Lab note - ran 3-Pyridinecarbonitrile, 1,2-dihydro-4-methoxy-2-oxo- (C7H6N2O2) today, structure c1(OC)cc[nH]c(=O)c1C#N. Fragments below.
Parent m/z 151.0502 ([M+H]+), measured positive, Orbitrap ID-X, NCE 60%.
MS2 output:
big peaks (above 30% of base peak): 55.0176,64.0179 [C4H2N+],70.0284,82.0283 [C4H4NO+]
mid-size peaks (5-30%): 53.0019,66.0335 [C4H4N+],78.0334 [C5H4N+],94.0283 [C5H4NO+],107.0236 [C5H3N2O+],118.0157 [C6H2N2O+],124.0389 [C6H6NO2+],151.0498 [C7H7N2O2+]
